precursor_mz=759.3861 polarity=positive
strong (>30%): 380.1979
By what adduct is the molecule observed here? [2M+H]+
Q: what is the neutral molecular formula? C22H25N3O3
What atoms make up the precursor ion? C44H51N6O6+
Peak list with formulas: 380.1979 C22H26N3O3+
Instrument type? Bruker timsTOF Pro 2
Energy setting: 20 eV
CCS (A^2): 277.8
